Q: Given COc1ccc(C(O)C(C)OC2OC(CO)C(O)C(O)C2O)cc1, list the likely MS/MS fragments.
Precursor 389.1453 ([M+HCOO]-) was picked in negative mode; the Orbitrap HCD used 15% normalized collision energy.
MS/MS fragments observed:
> 30 %: m/z 44.9980	343.1371
5–30 %: m/z 161.0455	389.1428
≤ 5 %: m/z 71.0138	101.0245	113.0244	181.0869
